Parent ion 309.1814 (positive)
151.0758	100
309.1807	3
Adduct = [M+H]+
Candidate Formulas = C16H24N2O4 (+1.7 ppm), C15H29ClO4 (-4.3 ppm), C17H25FN2S (+6.1 ppm), C9H21FN8O3 (+6.7 ppm); 22 CHNOPSFCl formulas within 10 ppm
Formula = C16H24N2O4
Fragments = 151.0758 C9H11O2+
Smiles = COc1ccc(CN2CCN(CCC(=O)O)CC2)cc1OC
Instrument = Bruker timsTOF Pro 2
Collision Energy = 20 eV
Ccs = 180.0
